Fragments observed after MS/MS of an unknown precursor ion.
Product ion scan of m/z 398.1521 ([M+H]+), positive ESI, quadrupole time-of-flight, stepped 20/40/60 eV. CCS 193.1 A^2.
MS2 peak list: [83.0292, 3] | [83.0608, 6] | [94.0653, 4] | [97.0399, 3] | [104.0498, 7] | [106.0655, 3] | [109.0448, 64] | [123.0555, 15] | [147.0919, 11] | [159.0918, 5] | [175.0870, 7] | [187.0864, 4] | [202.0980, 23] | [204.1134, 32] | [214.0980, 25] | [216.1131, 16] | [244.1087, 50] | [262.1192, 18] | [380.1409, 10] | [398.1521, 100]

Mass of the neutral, [M+H]+ basis: 398.1521 - 1.0073 = 397.1448 Da
At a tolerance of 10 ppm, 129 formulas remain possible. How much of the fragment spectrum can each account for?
C18H21F2N3O5 -0.3 ppm, 100%
C15H24N7O2PS -0.4 ppm, 100%
C16H24ClN7OS -0.8 ppm, 100%
C21H20FN3O4 +2.6 ppm, 100%
C21H23N3O3S -3.0 ppm, 100%
Coverage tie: C21H20FN3O4 and C18H21F2N3O5. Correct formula C21H20FN3O4, mass error +2.6 ppm, RDBE 13.
Breaking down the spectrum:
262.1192 C13H16N3O3+, loss of C8H5FO
216.1131 C12H14N3O+, loss of C9H7FO3
214.0980 C12H12N3O+, loss of C9H9FO3
204.1134 C11H14N3O+, loss of C10H7FO3
202.0980 C11H12N3O+, loss of C10H9FO3
147.0919 C9H11N2+, loss of C12H10FNO4
109.0448 C7H6F+, loss of C14H15N3O4; fluorobenzyl
Candidate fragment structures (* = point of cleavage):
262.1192 *OCC(=O)Nc1c(C)n(C)n(-c2ccccc2)c1=O
204.1134 *Nc1c(C)n(C)n(-c2ccccc2)c1=O
202.0980 *Nc1c(C)n(C)n(-c2ccccc2)c1=O
109.0448 *Cc1ccccc1F
The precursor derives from [(1,5-dimethyl-3-oxo-2-phenyl-2,3-dihydro-1H-pyrazol-4-yl)carbamoyl]methyl 2-(2-fluorophenyl)acetate (C21H20FN3O4), SMILES O=C(COC(=O)Cc1ccccc1F)Nc1c(C)n(C)n(-c2ccccc2)c1=O.
